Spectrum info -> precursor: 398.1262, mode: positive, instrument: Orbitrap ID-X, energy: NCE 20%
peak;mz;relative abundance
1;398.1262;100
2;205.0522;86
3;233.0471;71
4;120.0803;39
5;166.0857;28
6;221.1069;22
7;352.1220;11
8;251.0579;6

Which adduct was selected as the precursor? [M+H]+. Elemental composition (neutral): C21H20ClN3O3. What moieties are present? carboxylic acid, amide, benzene ring, pyrazole, aryl chloride. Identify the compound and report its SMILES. Cc1[nH]nc(-c2ccc(Cl)cc2)c1CC(=O)NC(Cc1ccccc1)C(=O)O.
